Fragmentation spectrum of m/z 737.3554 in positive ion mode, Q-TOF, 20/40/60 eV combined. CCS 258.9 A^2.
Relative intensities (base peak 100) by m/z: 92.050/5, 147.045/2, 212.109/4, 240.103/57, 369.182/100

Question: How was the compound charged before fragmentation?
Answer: [2M+H]+
Question: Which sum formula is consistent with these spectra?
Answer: C21H24N2O4
Question: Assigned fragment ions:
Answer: 369.182 C21H25N2O4+, 240.103 C15H14NO2+, 212.109 C14H14NO+, 92.050 C6H6N+
Question: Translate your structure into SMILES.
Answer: Cc1cc(C(=O)N2CCCC(C(=O)O)C2)cc(C)c1OCc1cccnc1
